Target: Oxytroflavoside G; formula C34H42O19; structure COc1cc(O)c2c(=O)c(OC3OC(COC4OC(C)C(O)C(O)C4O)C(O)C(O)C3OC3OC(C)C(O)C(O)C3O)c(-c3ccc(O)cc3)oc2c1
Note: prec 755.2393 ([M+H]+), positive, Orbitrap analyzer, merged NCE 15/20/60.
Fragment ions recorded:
# M/Z, rel. int., assignment
71.0488, 66, C4H7O+
85.0281, 69, C4H5O2+
129.0544, 72, C6H9O3+
147.0650, 39, C6H11O4+
239.0916, 21, 
258.0524, 29, C14H10O5+
286.0476, 44, C15H10O6+
293.1238, 23, C12H21O8+
301.0711, 1000, C16H13O6+
463.1243, 109, C22H23O11+
